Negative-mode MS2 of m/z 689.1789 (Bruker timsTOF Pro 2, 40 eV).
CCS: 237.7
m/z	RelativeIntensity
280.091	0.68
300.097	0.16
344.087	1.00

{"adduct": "[2M-H]-", "formula": "C14H14F3N3O4", "precursor_ion": "C28H27F6N6O8-", "fragments": "344.087 C14H13F3N3O4-"}
